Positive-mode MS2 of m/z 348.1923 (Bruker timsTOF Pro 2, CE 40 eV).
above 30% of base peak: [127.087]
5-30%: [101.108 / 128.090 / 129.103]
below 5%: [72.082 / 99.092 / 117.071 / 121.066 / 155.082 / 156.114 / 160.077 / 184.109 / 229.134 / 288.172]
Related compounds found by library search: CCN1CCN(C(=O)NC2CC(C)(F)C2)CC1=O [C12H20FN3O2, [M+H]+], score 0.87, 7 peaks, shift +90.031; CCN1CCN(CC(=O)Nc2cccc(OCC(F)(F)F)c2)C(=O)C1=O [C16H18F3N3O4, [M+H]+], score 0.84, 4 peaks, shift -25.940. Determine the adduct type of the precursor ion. [M+H]+. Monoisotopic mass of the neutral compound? 347.1845. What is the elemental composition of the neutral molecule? C18H25N3O4. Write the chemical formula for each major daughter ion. 129.103 C6H13N2O+; 127.087 C6H11N2O+; 101.108 C5H13N2+. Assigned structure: COC(=O)C(C)(CNC(=O)N1CC(=O)N(C)C(C)C1)c1ccccc1.
